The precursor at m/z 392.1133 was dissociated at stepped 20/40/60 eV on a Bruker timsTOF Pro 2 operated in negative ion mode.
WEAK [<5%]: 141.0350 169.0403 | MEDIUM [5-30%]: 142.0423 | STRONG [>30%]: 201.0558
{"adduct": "[M-H]-", "neutral_mass": "393.1212", "candidate_formulas": "C22H19NO6 (-1.7 ppm), C14H24Cl2F3N3O2 (+2.1 ppm), C12H24N7O2PS2 (+9.0 ppm); 137 CHNOPSFCl formulas within 10 ppm", "formula": "C22H19NO6", "groups": "ester, amide, methoxy, benzene ring", "smiles": "COC(=O)c1ccc2ccccc2c1OCC(=O)Nc1ccc2c(c1)OCCO2"}
